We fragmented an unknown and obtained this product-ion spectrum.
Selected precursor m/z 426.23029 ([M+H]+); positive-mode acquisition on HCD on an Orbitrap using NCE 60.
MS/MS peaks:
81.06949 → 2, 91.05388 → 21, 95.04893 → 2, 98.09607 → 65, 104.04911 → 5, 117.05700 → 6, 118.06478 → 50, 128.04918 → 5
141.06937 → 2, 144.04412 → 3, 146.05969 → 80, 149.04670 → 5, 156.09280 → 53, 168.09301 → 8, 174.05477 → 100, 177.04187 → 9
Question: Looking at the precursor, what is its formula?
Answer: C23H29FN5O2+
Question: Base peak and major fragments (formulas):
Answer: 174.05477 C10H8NO2+; 168.09301 C8H11FN3+; 156.09280 C7H11FN3+; 146.05969 C9H8NO+; 128.04918 C9H6N+; 118.06478 C8H8N+; 104.04911 C7H6N+; 98.09607 C6H12N+
Question: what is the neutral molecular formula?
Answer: C23H28FN5O2
Question: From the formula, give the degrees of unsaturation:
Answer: 12
Question: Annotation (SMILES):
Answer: C(=O)(c1[nH]c2ccccc2c1OC)N1CCC(CN(C)c2ncnc(CC)c2F)CC1
